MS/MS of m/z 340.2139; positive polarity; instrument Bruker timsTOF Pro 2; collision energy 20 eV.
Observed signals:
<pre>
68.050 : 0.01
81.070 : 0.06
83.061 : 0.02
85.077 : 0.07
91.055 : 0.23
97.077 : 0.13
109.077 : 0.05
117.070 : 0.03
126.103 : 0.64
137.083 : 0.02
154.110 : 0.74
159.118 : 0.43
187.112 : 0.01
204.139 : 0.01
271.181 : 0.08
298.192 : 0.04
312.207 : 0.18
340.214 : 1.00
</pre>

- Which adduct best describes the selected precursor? [M+H]+
- Which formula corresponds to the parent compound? C19H25N5O
- Product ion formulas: 271.181 C17H23N2O+; 159.118 C12H15+; 154.110 C6H12N5+; 97.077 C5H9N2+; 91.055 C7H7+
- Any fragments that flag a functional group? 91.055 = benzyl/tropylium
- Functional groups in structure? amide; primary amine; benzene ring; pyrrolidine
- Structure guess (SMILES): NC1CN(C(=O)C2CCC(c3ccccc3)CC2)CC1n1ccnn1
